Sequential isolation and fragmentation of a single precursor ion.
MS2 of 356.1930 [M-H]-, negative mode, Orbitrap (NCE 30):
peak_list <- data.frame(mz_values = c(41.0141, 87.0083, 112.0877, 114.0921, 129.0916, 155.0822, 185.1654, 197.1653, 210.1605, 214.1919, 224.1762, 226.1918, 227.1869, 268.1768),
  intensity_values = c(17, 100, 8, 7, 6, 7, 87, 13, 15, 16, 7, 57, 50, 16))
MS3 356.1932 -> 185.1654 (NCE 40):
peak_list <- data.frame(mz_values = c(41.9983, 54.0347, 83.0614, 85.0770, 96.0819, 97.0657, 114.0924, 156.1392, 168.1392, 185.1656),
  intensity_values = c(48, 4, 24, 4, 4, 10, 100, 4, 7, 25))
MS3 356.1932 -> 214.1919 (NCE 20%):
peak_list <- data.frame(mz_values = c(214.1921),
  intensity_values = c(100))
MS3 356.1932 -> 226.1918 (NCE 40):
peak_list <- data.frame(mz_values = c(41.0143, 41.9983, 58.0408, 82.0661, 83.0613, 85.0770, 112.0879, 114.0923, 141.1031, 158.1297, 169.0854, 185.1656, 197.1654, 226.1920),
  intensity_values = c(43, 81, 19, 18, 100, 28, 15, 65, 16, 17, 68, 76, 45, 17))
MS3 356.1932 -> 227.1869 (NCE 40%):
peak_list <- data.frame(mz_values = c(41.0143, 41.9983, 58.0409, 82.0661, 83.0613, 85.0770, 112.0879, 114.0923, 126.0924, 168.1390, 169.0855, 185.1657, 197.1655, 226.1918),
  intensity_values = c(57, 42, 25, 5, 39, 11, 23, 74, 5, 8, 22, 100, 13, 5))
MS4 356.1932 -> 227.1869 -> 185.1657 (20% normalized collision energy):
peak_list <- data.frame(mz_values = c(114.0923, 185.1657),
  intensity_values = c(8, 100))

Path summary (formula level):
C15H26N5O5- -(C5H5N3O4)-> C10H21N2O-
C15H26N5O5- -(C4H2N2O4)-> C11H24N3O-
C15H26N5O5- -(C4H3NO4)-> C11H23N4O- -(CH2N2)-> C10H21N2O-
Top-ranked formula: C15H27N5O5. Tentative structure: CC(C)CC(NC(=O)C1OC1C(=O)O)C(=O)NCCCCN=C(N)N.
